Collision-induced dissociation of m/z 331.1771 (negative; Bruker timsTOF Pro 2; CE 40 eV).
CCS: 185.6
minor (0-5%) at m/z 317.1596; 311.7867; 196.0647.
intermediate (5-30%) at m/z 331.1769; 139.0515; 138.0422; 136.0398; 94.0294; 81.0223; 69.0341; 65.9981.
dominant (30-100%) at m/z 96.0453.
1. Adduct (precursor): [M-H]-
2. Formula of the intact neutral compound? C17H24N4O3
3. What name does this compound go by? 3,5-dimethyl-N-{[(2S,3R)-2-(1,3,5-trimethyl-1H-pyrazol-4-yl)oxolan-3-yl]methyl}-1,2-oxazole-4-carboxamide
4. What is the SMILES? Cc1noc(C)c1C(=O)NCC1CCOC1c1c(C)nn(C)c1C
